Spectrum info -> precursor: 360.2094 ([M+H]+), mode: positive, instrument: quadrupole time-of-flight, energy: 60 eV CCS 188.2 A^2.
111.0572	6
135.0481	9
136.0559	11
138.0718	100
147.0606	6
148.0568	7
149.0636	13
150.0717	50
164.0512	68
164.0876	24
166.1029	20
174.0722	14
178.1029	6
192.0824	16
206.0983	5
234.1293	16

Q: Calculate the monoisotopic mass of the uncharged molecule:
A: 359.2009
Q: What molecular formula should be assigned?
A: C20H26FN3O2
Q: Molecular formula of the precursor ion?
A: C20H27FN3O2+
Q: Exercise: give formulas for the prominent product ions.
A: 234.1293 C14H17FNO+, 192.0824 C11H11FNO+, 174.0722 C11H9FN+, 166.1029 C10H13FN+, 164.0876 C10H11FN+, 164.0512 C9H7FNO+, 150.0717 C9H9FN+, 138.0718 C8H9FN+
Q: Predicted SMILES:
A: Cc1ccc(F)c2c1N(C(=O)CCCc1nc(C(C)(C)C)no1)CCC2
